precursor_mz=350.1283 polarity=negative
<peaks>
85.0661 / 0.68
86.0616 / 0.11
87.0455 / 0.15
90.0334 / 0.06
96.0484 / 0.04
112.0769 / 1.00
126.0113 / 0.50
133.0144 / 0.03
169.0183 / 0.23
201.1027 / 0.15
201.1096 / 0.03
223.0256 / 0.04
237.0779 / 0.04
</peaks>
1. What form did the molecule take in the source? [M-H]-
2. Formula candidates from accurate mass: C17H22ClN3O3 (+1.7 ppm), C13H23F2N5S2 (-2.0 ppm), C13H15F2N9O (-3.4 ppm), C14H26ClN3O3S (-7.9 ppm), C14H23ClF5NO (-9.3 ppm); 68 CHNOPSFCl formulas within 10 ppm
3. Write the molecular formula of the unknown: C17H22ClN3O3
4. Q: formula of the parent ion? C17H21ClN3O3-
5. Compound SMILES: CC(C)C(=O)N1CCCC(C(=O)Nc2ccc(Cl)c(C(N)=O)c2)C1
6. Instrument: Bruker timsTOF Pro 2
7. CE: 60 eV
8. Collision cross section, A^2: 190.0
